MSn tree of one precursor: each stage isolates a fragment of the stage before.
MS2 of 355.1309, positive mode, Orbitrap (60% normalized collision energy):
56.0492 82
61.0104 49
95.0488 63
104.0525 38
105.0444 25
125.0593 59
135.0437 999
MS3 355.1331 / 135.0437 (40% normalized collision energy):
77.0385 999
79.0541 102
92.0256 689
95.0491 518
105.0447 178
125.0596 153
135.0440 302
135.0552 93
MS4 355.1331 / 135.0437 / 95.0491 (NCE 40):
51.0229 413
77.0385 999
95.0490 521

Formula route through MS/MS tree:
C16H23N2O5S+, minus C8H16N2O3S gives C8H7O2+, minus C2O gives C6H7O+
1. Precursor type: [M+H]+
2. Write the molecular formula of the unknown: C16H22N2O5S
3. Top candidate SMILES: COC(=O)C(CCSC)NC(=O)CNC(=O)c1ccc(OC)cc1
